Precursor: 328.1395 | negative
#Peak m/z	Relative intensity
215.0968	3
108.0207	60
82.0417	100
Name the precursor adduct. [M-H]-
Formula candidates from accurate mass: C9H24FN7OS2 (0.0 ppm), C14H18F3N5O (+1.3 ppm), C11H19F4N5O2 (-2.2 ppm), C10H25Cl2N7O (-9.1 ppm); 41 CHNOPSFCl formulas within 10 ppm
Elemental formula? C14H18F3N5O
Major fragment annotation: 108.0207 C4H2N3O-
Which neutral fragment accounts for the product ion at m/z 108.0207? C10H15F3N2
Elucidated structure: N#CCCn1ccc(NC(=O)NC(C2CCCC2)C(F)(F)F)n1
Instrument: Bruker timsTOF Pro 2
Energy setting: 40 eV
CCS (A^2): 178.8
